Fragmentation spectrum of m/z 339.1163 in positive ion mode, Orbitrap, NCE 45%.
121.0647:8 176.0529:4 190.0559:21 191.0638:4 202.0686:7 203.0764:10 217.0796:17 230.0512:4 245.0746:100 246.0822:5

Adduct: [M+H]+
Formulas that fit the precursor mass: C19H18N2O2S (+0.4 ppm), C9H16F2N8O2S (+1.6 ppm), C16H22ClF3S (+2.2 ppm); 41 CHNOPSFCl formulas within 5 ppm
Which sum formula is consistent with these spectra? C19H18N2O2S
What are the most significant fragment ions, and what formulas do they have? 245.0746 C13H13N2OS+, 217.0796 C12H13N2S+, 190.0559 C10H10N2S+
Annotation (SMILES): Cc1nc(-c2ccc(NC(=O)C(C)Oc3ccccc3)cc2)cs1
